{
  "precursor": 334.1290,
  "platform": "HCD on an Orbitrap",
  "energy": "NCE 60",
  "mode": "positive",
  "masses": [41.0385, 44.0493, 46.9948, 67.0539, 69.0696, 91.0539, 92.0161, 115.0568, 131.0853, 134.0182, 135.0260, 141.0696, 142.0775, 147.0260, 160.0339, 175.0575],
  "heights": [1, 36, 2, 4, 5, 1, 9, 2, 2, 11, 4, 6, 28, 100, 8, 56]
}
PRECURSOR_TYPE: [M+H]+. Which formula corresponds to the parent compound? C18H23NOS2. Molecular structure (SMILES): CC(Cc1csc2ccccc12)NC(=O)CSC1CCCC1.
